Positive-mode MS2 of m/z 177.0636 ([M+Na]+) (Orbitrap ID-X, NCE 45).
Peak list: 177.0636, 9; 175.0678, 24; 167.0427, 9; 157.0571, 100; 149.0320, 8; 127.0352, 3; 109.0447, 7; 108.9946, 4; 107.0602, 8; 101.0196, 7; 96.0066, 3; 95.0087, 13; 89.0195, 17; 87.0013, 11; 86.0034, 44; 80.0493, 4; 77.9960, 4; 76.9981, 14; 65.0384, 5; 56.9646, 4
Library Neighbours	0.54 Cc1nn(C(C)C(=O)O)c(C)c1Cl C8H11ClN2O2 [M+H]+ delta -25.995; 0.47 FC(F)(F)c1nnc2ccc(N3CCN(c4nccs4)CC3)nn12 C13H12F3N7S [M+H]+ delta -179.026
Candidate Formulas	C7H10N2O2 (+1.0 ppm)
Formula	C7H10N2O2
Smiles	CCc1cc(C(=O)O)nn1C
Name	5-ethyl-1-methyl-1H-pyrazole-3-carboxylic acid
